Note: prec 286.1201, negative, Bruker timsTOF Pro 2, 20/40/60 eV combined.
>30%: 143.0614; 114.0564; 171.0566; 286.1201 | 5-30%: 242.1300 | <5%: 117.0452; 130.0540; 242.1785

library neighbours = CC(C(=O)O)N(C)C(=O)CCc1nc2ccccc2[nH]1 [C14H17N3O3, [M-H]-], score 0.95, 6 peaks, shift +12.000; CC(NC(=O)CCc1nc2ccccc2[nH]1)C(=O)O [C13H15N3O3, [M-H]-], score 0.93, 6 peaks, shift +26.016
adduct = [M-H]-
formula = C15H17N3O3
fragments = 242.1300 C14H16N3O-, 171.0566 C10H7N2O-, 143.0614 C9H7N2-, 117.0452 C7H5N2-, 114.0564 C5H8NO2-
groups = carboxylic acid; amide; benzene ring; pyrrolidine; imidazole
smiles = O=C(O)C1CCCN1C(=O)CCc1nc2ccccc2[nH]1
name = (2R)-1-[3-(1H-1,3-benzodiazol-2-yl)propanoyl]pyrrolidine-2-carboxylic acid
